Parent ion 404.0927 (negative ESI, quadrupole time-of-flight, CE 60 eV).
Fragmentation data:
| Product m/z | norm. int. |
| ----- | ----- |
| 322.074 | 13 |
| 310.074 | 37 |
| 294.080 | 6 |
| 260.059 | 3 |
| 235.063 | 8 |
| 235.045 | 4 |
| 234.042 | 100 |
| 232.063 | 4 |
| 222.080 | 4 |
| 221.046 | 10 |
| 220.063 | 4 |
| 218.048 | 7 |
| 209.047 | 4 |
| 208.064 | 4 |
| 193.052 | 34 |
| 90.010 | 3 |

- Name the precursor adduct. [M-H]-
- Which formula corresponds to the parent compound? C21H16ClN5O2
- Best-matching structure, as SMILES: COCCn1c(NC(=O)c2ccccc2Cl)c(C#N)c2nc3ccccc3nc21
- Name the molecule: 2-chloro-N-[3-cyano-1-(2-methoxyethyl)-1H-pyrrolo[2,3-b]quinoxalin-2-yl]benzamide
